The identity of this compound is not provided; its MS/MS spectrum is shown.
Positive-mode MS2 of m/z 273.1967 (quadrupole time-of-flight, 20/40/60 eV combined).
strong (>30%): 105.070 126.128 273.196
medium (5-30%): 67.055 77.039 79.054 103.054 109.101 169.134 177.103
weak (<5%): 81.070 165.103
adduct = [M+H]+
formula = C17H24N2O
groups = urea, benzene ring
name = 3-[2-(cyclohex-1-en-1-yl)ethyl]-1-(1-phenylethyl)urea
smiles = CC(NC(=O)NCCC1=CCCCC1)c1ccccc1
